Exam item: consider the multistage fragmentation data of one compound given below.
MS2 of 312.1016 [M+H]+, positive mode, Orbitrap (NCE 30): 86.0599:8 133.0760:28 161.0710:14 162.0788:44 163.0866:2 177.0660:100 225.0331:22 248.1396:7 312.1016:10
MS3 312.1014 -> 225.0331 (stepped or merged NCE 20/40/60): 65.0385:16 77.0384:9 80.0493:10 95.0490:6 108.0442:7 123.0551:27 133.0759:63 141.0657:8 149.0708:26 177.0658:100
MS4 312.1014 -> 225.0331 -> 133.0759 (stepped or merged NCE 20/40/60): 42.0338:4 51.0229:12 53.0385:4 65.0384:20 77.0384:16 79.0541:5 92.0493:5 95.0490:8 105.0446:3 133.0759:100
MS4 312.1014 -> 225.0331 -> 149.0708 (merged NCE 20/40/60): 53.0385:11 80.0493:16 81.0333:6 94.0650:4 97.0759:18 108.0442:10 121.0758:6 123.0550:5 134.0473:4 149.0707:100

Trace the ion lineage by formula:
C13H18N3O4S+ -(C4H9NO)-> C9H9N2O3S+ -(CO3S)-> C8H9N2+
C13H18N3O4S+ -(C4H9NO)-> C9H9N2O3S+ -(CO2S)-> C8H9N2O+
1. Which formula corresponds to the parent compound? C13H17N3O4S
2. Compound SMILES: Cc1[nH]nc(-c2ccc(S(=O)(=O)N3CCOCC3)o2)c1C
3. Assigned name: 4-{[5-(3,4-DIMETHYL-1H-PYRAZOL-5-YL)FURAN-2-YL]SULFONYL}MORPHOLINE
